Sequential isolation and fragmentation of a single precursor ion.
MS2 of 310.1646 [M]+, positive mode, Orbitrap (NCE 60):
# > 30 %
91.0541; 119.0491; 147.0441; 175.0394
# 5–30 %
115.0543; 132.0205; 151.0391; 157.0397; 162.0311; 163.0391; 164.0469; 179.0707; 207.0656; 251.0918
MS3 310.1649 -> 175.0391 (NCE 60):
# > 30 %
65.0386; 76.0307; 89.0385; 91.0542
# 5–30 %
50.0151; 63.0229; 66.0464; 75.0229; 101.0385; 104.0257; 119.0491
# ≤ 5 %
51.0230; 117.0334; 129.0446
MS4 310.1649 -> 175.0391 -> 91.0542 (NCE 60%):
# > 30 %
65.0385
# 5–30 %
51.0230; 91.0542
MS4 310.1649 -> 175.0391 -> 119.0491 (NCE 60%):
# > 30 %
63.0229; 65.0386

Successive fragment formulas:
C16H24NO5+ -(C6H17NO2)-> C10H7O3+ -(C3O3)-> C7H7+
C16H24NO5+ -(C6H17NO2)-> C10H7O3+ -(C2O2)-> C8H7O+
Question: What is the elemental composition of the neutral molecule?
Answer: C16H24NO5+
Question: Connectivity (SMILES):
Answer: C(C[N+](C)(C)C)OC(=O)C=Cc1cc(OC)c(O)c(OC)c1
Question: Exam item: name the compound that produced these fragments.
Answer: sinapine iodide
